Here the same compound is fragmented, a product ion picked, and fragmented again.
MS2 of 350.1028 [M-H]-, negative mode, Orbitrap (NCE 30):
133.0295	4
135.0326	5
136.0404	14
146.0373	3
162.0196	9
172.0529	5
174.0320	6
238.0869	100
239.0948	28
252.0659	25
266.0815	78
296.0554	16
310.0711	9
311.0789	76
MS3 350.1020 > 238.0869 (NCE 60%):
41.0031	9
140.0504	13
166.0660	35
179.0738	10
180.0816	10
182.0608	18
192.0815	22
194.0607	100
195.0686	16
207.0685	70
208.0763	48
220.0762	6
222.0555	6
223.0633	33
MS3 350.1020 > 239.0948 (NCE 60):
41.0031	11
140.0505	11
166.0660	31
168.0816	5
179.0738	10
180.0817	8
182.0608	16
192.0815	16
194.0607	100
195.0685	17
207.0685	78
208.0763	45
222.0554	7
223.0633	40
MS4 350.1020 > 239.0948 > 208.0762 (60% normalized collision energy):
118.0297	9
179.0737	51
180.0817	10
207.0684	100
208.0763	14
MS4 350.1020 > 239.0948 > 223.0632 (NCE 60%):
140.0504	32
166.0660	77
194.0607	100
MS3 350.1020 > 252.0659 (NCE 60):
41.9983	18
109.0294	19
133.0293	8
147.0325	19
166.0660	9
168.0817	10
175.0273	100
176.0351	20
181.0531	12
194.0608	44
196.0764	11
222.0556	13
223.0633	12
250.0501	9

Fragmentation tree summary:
C20H16NO5- -(C5H4O3)-> C15H12NO2-
C20H16NO5- -(C5H3O3)-> C15H13NO2- -(CH3O)-> C14H10NO-
C20H16NO5- -(C5H3O3)-> C15H13NO2- -(CH4)-> C14H9NO2-
C20H16NO5- -(C5H6O2)-> C15H10NO3-
1. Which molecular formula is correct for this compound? C20H17NO5
2. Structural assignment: C#CCOc1ccc(C=CC(=O)Nc2ccccc2C(=O)O)cc1OC
